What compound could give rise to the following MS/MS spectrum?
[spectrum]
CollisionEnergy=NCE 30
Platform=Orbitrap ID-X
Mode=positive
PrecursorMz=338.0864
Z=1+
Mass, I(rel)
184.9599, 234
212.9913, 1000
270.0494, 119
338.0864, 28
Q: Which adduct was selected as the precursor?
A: [M+H]+
Q: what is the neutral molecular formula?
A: C15H20BrN3O
Q: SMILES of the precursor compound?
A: CCOc1ccc(CNCCCn2ccnc2)cc1Br
Q: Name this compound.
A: N-(3-bromo-4-ethoxybenzyl)-3-(1H-imidazol-1-yl)propan-1-amine
